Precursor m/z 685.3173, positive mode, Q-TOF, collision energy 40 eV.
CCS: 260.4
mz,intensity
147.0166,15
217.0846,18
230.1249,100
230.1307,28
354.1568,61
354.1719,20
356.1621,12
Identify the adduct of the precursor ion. [2M+Na]+. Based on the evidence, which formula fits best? C16H21N5O3. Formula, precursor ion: C32H42N10NaO6+. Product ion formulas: 147.0166 C5H4N2NaO2+. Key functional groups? urea; pyridine; pyrrolidine. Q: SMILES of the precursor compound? c1c(NC(=O)N2CCC(Oc3cccnc3N(C)C)C2)noc1C.
